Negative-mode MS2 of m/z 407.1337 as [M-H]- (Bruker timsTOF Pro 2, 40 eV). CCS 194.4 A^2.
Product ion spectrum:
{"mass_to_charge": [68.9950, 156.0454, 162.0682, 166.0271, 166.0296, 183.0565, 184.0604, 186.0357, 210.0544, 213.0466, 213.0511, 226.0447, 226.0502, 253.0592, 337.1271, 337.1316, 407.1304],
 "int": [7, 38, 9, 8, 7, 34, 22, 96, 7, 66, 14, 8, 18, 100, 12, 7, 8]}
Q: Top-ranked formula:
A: C19H19F3N4O3
Q: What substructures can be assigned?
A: amide, benzene ring, trifluoromethyl
Q: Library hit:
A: N-(2-carbamoylcyclopentyl)-6-methyl-4-oxo-1-[2-(trifluoromethyl)phenyl]-1,4-dihydropyridazine-3-carboxamide
Q: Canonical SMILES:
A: O=c1cc(C)n(-c2ccccc2C(F)(F)F)nc1C(=O)NC1CCCC1C(N)=O
